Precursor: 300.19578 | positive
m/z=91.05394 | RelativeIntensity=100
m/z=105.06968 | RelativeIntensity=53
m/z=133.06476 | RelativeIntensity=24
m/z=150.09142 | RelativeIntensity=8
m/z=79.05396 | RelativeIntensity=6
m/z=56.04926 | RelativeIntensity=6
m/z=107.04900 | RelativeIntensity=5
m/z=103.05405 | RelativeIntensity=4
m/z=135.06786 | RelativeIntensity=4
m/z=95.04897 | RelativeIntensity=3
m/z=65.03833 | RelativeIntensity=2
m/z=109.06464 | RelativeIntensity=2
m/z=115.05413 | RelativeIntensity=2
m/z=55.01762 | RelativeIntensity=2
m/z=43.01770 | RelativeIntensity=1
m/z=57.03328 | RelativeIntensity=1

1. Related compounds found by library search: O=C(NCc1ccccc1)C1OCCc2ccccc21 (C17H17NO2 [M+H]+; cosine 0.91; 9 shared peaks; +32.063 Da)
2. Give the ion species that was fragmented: [M+H]+
3. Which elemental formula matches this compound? C19H25NO2
4. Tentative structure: CC(CCc1ccccc1)NC(C)C(O)c1ccc(O)cc1
5. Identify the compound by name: Lopac-N-153
6. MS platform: Orbitrap ID-X
7. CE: 60% (normalized)
